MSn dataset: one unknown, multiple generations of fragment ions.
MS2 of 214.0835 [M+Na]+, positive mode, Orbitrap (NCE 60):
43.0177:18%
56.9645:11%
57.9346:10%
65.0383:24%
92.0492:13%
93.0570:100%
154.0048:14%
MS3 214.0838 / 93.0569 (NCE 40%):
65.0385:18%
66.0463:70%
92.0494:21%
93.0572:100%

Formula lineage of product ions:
C11H13NNaO2+, minus C5H6NaO2 gives C6H7N+
Neutral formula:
C11H13NO2
Structure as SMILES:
O=C(O)c1ccccc1N1CCCC1
